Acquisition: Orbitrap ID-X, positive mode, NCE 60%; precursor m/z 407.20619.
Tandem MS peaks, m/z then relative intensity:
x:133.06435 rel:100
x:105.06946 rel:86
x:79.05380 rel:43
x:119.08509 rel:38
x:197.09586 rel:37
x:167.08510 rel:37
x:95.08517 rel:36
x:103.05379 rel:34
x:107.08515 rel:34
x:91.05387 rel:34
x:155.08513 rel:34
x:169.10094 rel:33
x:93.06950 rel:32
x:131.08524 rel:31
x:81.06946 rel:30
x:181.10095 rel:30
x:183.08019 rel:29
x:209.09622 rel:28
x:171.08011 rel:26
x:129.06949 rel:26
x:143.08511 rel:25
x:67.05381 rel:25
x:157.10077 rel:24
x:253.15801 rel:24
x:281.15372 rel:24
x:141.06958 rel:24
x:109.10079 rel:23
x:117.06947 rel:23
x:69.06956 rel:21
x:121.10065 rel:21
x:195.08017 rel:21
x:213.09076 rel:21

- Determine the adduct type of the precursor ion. [M+H]+
- Elemental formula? C22H30O7
- Candidate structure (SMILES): C1CC(C)(C)C2C(O)C3(O)OCC2(C1OC(C)=O)C1CCC2C(=C)C(=O)C13C2O
- Compound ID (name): Lasiokaurin
